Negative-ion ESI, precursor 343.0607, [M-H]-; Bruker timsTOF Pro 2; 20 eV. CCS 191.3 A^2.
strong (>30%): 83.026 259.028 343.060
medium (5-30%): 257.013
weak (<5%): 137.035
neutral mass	344.0676
formula	C16H13ClN4O3
name	N-[(4-chlorophenyl)(5-methyl-1,2,4-oxadiazol-3-yl)methyl]-5-hydroxypyridine-3-carboxamide
smiles	Cc1nc(C(NC(=O)c2cncc(O)c2)c2ccc(Cl)cc2)no1
